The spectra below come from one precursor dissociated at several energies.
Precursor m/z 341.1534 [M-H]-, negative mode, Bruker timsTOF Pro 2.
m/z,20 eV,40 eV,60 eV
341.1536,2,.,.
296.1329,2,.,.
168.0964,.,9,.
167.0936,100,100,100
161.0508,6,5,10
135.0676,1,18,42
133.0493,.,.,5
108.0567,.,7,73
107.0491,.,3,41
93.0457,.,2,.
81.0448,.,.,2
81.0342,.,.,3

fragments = 167.0936 C7H11N4O-; 135.0676 C6H7N4-; 108.0567 C5H6N3-
formula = C17H19FN6O
smiles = COC1CN(Cc2c[nH]nc2-c2ccc(F)cc2)CC1c1c[nH]nn1
